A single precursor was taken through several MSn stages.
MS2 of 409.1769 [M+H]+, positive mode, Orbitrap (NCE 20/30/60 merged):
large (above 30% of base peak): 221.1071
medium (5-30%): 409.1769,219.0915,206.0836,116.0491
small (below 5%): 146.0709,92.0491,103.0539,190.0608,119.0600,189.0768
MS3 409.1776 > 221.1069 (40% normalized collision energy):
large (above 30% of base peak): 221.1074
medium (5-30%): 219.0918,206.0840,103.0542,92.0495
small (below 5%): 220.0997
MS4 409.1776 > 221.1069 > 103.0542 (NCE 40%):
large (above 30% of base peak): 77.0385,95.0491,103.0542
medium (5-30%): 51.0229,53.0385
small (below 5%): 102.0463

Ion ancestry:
C24H21N6O+ -(C9H8N4O)-> C15H13N2+ -(C7H6N2)-> C8H7+
1. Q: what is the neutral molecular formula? C24H20N6O
2. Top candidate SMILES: O=C(NC(Cc1ccccc1)c1nc2ccccc2[nH]1)c1cc(-c2ccccn2)n[nH]1
